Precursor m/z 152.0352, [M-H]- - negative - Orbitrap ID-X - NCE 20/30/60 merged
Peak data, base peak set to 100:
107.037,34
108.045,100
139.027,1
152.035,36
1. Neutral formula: C7H7NO3
2. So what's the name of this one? 4-hydroxy-5-methylpyridine-3-carboxylic acid
3. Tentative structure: Cc1c[nH]cc(C(=O)O)c1=O
